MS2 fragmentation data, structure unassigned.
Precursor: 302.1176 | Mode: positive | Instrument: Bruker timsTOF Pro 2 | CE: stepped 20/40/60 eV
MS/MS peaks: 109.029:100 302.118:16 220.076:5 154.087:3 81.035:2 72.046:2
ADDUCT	[M+H]+
FORMULA	C12H19N3O4S
SMILES	C1CN(S(=O)(=O)N(C)C)CCN1C(=O)c1occc1C
